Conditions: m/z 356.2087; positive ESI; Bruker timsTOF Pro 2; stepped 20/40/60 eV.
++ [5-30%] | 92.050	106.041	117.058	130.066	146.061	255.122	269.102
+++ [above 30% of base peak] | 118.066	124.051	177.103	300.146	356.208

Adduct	[M+H]+
Formula	C19H25N5O2
Smiles	CC(C)COc1cncc(NCC2CC(=O)N(C)C2c2cccnc2)n1
